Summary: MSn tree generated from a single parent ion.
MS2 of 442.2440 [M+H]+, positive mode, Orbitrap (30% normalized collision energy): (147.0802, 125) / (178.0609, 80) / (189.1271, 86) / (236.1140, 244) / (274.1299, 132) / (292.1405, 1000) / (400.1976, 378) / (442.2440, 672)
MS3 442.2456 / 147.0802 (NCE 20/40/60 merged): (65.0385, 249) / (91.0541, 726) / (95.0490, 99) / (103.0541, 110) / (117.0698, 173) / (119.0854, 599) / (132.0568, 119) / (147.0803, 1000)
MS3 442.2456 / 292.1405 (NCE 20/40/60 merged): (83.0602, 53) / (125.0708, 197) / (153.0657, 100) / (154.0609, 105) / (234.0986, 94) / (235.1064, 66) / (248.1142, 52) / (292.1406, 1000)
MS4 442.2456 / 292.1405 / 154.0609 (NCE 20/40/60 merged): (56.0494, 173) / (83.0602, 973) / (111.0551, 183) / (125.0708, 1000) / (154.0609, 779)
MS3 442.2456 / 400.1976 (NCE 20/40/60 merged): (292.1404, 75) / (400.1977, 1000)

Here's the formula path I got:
C23H32N5O4+, minus C13H21N5O3 gives C10H11O+
C23H32N5O4+, minus C10H14O gives C13H18N5O3+
C23H32N5O4+, minus C3H6 gives C20H26N5O4+
- Which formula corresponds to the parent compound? C23H31N5O4
- Give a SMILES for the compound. Cc1ccc(C(C)C)c(OCC(O)Cn2c(N3CCCC3)nc3c2c(=O)[nH]c(=O)n3C)c1
